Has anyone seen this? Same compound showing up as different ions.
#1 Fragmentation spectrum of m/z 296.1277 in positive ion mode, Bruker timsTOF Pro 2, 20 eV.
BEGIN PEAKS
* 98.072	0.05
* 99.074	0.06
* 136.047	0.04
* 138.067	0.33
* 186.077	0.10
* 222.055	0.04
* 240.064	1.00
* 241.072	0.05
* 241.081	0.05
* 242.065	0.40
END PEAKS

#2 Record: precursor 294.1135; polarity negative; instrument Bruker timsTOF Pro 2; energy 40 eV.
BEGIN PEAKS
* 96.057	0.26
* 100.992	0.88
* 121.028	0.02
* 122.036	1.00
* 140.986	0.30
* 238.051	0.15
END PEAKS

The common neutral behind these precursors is 295.1204 from 296.1277 as [M+H]+; 295.1208 from 294.1135 as [M-H]-.
{"formula": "C13H18ClN5O", "fragments": "from the [M+H]+ precursor, 240.064 C9H11ClN5O+, 222.055 C9H9ClN5+, 186.077 C9H8N5+, 98.072 C4H8N3+", "smiles": "n1(C(C)(C)C)nc(C)cc1NC(=O)Cn1cc(Cl)cn1"}
